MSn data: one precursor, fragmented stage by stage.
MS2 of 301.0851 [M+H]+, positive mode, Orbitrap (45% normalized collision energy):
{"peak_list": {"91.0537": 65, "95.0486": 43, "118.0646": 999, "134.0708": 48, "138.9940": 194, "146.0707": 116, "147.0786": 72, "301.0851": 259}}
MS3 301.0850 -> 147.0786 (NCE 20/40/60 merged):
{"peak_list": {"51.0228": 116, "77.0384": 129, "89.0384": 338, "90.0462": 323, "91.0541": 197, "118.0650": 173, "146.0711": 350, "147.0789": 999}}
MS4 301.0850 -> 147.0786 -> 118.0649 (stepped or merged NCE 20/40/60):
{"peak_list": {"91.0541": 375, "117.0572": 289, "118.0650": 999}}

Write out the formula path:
C15H14ClN4O+ -(C7H5ClNO)-> C8H9N3+ -(HN2)-> C8H8N+
formula	C15H13ClN4O
name	3-CHLORO-N-[(1-METHYL-1H-1,2,3-BENZOTRIAZOL-5-YL)METHYL]BENZAMIDE
smiles	Cn1nnc2cc(CNC(=O)c3cccc(Cl)c3)ccc21
